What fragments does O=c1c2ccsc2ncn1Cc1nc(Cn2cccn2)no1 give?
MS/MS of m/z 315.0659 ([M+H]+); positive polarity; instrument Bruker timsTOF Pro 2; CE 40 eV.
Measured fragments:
#m/z	intensidade	atribuição
123.0672	1.00	C5H7N4+
165.0124	0.43	C7H5N2OS+
135.0020	0.30	C6H3N2S+
81.0450	0.14	C4H5N2+
96.0564	0.08
193.0071	0.04
CCS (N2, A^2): 164.2
